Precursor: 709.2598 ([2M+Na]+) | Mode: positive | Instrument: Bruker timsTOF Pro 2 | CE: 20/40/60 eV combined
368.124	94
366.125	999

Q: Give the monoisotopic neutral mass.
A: 343.1354
Q: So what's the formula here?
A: C18H21N3O2S
